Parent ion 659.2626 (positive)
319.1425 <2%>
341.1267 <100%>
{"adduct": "[2M+Na]+", "neutral_mass": "318.1368", "formula": "C20H18N2O2", "rdbe": "13", "instrument": "Bruker timsTOF Pro 2", "collision_energy": "60 eV", "ccs": "257.5"}
